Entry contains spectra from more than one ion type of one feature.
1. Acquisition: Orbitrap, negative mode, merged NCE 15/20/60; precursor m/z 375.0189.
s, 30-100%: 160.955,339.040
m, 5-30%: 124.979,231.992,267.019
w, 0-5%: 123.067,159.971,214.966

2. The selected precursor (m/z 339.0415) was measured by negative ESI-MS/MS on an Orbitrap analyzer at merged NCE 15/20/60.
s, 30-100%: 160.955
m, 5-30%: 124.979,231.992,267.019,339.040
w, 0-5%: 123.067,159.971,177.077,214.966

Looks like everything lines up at 340.0495 from 375.0189 as [M+Cl]-; 340.0488 from 339.0415 as [M-H]- neutral.
{"formula": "C14H14Cl2N4O2", "smiles": "CC(Oc1cc(Cl)ccc1Cl)C(=O)NN=Cc1ccnn1C"}
